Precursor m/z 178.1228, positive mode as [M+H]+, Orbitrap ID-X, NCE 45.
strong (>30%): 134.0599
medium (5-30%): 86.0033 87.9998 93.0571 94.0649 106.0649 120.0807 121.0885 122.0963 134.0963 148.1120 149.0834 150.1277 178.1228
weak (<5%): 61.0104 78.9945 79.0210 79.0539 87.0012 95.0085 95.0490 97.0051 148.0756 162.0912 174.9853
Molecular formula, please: C11H15NO
Name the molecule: 4-(Diethylamino)benzaldehyde
Putative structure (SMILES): CCN(CC)c1ccc(C=O)cc1
